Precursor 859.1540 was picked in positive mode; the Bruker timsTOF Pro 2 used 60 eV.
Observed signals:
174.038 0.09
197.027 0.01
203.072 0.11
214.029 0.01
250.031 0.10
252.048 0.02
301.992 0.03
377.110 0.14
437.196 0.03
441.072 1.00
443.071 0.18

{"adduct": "[2M+Na]+", "neutral_mass": "418.0821", "formula": "C20H19FN2O3S2", "groups": "amide; sulfone; benzene ring; thiazole; aryl fluoride", "smiles": "CN(Cc1ccccc1F)C(=O)CS(=O)(=O)Cc1csc(-c2ccccc2)n1"}
